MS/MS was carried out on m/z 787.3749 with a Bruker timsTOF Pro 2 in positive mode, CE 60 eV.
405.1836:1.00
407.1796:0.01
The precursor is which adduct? [2M+Na]+
Formula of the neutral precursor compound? C19H30N2O4S
rdbe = 6
